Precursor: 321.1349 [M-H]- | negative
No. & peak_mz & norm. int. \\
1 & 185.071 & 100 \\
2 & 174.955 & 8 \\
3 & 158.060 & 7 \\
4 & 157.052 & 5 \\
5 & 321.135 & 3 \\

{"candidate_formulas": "C13H19ClN8 (+0.2 ppm), C15H22ClF3N2 (-0.6 ppm), C15H24F2O3S (+2.3 ppm), C18H18N4O2 (-2.5 ppm), C11H23FN6S2 (+3.8 ppm); 20 CHNOPSFCl formulas within 5 ppm", "formula": "C18H18N4O2", "groups": "amide; benzene ring", "smiles": "n1cc(=O)n(CC(=O)NCCn2cccc2)cc1-c1ccccc1", "instrument": "Orbitrap ID-X", "collision_energy": "20% (normalized)"}
